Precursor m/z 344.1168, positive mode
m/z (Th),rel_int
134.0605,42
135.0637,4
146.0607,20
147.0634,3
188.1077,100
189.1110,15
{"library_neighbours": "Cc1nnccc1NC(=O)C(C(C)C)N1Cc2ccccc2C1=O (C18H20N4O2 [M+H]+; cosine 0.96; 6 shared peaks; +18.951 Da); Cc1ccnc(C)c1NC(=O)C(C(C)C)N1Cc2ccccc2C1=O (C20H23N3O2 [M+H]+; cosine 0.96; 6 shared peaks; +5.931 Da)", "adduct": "[M+H]+", "formula": "C18H18ClN3O2", "smiles": "CC(C)C(C(=O)Nc1cncc(Cl)c1)N1Cc2ccccc2C1=O", "instrument": "Bruker timsTOF Pro 2", "collision_energy": "40 eV", "ccs": "186.5"}
